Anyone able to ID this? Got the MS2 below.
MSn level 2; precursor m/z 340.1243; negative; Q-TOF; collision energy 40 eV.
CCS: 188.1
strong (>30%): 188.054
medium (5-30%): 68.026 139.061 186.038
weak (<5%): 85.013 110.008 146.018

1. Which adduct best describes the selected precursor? [M-H]-
2. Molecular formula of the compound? C17H19N5OS
3. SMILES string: Cc1sc(CCNC(=O)C(C)n2cncn2)nc1-c1ccccc1
